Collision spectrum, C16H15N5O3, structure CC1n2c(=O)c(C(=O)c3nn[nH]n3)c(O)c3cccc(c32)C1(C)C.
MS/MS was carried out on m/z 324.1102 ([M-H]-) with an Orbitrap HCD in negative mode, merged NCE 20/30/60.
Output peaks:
{"mass": [182.060, 184.112, 212.107, 238.050, 240.102, 252.065, 268.097, 296.103, 324.108],
 "int": [5, 11, 16, 18, 4, 2, 100, 5, 6],
 "annotation": ["C12H8NO-", "C13H14N-", "C14H14NO-", "C14H8NO3-", "C15H14NO2-", "", "", "", "C16H14N5O3-"]}
